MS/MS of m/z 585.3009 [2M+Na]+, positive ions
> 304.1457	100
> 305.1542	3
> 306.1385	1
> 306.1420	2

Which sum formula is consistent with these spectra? C14H23N3OS
Peak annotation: 304.1457 C14H23N3NaOS+
MS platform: Bruker timsTOF Pro 2
Energy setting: 20 eV
CCS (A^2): 269.6
